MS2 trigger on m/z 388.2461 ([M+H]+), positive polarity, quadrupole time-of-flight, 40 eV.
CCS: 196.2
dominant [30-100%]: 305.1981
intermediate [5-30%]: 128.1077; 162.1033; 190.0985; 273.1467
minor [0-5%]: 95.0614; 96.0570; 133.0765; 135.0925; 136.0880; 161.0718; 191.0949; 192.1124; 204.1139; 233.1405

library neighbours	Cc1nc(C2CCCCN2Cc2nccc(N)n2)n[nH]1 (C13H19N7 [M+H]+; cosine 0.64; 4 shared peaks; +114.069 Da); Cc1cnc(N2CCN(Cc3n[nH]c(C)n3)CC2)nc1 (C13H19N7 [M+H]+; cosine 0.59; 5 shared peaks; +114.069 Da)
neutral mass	387.2383
formula	C19H29N7O2
precursor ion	C19H30N7O2+
rdbe	9
smiles	c1(CN2CC(C(=O)N3CCOCC3(C)C)C(c3cnn(C)c3)C2)ncnn1C
